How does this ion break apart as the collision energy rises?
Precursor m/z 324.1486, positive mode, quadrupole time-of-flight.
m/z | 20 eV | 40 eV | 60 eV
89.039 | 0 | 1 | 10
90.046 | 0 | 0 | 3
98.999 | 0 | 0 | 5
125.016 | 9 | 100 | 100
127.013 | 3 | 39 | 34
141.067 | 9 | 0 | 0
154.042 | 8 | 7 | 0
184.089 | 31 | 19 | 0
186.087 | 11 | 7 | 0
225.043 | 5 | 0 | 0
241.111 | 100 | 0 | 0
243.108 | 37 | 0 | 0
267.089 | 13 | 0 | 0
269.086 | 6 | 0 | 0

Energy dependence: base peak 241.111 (C12H18ClN2O+) at low CE -> 125.016 (C7H6Cl+) at high CE.
Adduct	[M+H]+
Fragments	267.089 C13H16ClN2O2+; 241.111 C12H18ClN2O+; 184.089 C10H15ClN+; 125.016 C7H6Cl+
Formula	C16H22ClN3O2
Smiles	C(=O)(CNC(=O)NC1CC1)N(Cc1cccc(Cl)c1)C(C)C
Name	N-[(3-chlorophenyl)methyl]-2-[(cyclopropylcarbamoyl)amino]-N-(propan-2-yl)acetamide
